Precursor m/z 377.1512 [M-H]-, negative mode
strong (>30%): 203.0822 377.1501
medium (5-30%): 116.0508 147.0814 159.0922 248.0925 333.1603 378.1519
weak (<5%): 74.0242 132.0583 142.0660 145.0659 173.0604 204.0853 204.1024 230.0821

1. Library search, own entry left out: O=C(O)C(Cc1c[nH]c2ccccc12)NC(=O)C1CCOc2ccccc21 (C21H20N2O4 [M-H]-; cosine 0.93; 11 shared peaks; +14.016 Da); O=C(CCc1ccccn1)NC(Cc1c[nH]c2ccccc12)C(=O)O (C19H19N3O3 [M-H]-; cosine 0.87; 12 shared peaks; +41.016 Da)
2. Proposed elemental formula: C22H22N2O4
3. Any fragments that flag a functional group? 74.0242 = glycinate
4. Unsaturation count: 13
5. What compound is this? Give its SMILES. O=C(CC1CCOc2ccccc21)NC(Cc1c[nH]c2ccccc12)C(=O)O
6. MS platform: Bruker timsTOF Pro 2
7. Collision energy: 20/40/60 eV combined
8. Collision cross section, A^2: 193.4
